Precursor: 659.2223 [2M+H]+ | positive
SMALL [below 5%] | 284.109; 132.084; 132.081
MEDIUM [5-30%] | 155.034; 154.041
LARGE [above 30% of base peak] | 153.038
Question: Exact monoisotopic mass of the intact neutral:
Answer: 329.1086
Question: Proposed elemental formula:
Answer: C18H19NO3S
Question: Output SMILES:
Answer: CCc1sc(C(=O)N2CCC(C(=O)O)c3ccccc32)cc1C
Question: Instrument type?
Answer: Bruker timsTOF Pro 2
Question: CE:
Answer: 60 eV
Question: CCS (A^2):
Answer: 238.6
